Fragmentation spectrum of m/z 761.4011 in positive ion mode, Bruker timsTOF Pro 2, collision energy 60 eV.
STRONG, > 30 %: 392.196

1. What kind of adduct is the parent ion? [2M+Na]+
2. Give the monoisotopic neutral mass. 369.2052
3. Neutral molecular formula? C21H27N3O3
4. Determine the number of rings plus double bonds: 10
